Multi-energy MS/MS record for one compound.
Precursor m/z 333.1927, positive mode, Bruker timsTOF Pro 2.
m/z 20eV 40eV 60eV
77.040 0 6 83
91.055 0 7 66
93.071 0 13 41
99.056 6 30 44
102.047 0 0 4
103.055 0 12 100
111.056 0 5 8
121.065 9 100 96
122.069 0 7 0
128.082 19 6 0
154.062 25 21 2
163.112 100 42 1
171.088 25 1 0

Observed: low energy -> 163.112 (C11H15O+) base peak; high energy -> 103.055 (C8H7+) base peak.
- What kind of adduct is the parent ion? [M+H]+
- Which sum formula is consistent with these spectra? C17H24N4O3
- Top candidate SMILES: Cc1noc(CCNC(=O)NC(C)c2cccc(OC(C)C)c2)n1
